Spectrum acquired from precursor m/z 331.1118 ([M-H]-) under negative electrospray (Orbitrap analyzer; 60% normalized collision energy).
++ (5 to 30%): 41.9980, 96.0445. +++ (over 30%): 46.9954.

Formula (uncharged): C17H20N2O3S
Any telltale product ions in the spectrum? 41.9980 = cyanate
What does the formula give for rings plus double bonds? 9
Molecular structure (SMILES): CSCCC(NC(=O)c1ccccc1)C(=O)NCc1ccco1
